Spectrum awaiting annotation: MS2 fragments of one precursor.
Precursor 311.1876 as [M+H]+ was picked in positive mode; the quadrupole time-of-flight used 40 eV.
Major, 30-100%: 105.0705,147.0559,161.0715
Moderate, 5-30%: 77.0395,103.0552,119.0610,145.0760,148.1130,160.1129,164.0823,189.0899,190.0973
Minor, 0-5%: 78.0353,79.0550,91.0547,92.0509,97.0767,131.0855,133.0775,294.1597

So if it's [M+H]+, the molecule itself is 311.1876 - 1.0073 = 310.1803 Da.
There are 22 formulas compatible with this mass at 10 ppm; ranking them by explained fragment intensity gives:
C15H23FN4O2 -0.6 ppm, 100%
C18H22N4O +3.1 ppm, 100%
C11H19FN10 +8.1 ppm, 100%
C15H26N4OS -7.8 ppm, 99%
Fragment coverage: C18H22N4O equals C11H19FN10. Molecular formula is C18H22N4O (+3.1 ppm, RDBE 10).
Fragments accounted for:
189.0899 C10H11N3O+, loss of C8H12N
161.0715 C9H9N2O+, loss of C9H14N2
160.1129 C11H14N+, loss of C7H9N3O
147.0559 C8H7N2O+, loss of C10H16N2
105.0705 C8H9+, loss of C10H14N4O
Suggested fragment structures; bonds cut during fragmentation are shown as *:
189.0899 *C(=O)c1cccnc1N1CCN(*)CC1
105.0705 *CCc1ccccc1
Compound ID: 2-[4-(2-phenylethyl)piperazin-1-yl]pyridine-3-carboxamide; molecular formula C18H22N4O; SMILES NC(=O)c1cccnc1N1CCN(CCc2ccccc2)CC1
